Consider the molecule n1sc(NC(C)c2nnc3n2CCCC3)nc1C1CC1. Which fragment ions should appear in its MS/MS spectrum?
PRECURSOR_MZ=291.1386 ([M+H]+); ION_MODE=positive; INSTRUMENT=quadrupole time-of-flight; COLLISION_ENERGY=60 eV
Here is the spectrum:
m, 5-30%:
83.0482,100.0220,101.0174
s, above 30% of base peak:
150.1032,124.0874,109.0638,82.0406,108.0559
CCS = 168.6
